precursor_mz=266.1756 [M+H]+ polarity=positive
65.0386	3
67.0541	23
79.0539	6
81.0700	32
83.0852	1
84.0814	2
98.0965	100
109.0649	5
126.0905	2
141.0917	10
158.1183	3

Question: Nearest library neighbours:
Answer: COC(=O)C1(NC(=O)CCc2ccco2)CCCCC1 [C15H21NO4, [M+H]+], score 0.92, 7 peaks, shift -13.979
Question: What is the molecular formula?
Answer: C15H23NO3
Question: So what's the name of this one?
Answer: methyl 1-[2-(cyclopent-2-en-1-yl)acetamido]cyclohexane-1-carboxylate
Question: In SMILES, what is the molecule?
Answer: COC(=O)C1(NC(=O)CC2C=CCC2)CCCCC1
Question: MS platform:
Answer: Bruker timsTOF Pro 2
Question: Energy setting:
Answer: 40 eV
Question: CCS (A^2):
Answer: 160.0
